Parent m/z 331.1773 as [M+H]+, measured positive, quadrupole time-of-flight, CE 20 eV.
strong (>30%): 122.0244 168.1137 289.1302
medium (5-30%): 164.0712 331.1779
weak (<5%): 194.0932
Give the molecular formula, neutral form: C17H22N4O3
Any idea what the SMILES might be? n1oc(C2CCCN(C(=O)c3ccc(OC(C)C)nc3)C2)nc1C
